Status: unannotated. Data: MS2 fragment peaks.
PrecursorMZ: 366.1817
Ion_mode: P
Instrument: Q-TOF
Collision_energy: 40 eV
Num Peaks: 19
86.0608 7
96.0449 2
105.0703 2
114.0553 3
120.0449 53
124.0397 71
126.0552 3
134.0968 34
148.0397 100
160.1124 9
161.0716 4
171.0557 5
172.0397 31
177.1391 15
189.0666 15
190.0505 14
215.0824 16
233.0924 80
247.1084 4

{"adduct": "[M+H]+", "formula": "C21H23N3O3", "smiles": "CN1CCN(C(=O)CC2Oc3ccccc3NC2=O)C(c2ccccc2)C1"}
